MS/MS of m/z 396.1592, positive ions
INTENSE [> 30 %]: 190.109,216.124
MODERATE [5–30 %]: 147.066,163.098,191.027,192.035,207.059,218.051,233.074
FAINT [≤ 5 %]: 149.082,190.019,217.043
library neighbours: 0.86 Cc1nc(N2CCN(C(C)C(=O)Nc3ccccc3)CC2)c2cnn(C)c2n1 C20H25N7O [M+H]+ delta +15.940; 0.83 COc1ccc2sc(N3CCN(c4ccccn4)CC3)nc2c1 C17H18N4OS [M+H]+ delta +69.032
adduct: [M+H]+
neutral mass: 395.1528
formula: C19H21N7OS
precursor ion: C19H22N7OS+
smiles: C1CN(c2nc(C)nc3c2cnn3C)CCN1c1nc2c(OC)cccc2s1
instrument: Orbitrap ID-X
collision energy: NCE 60%
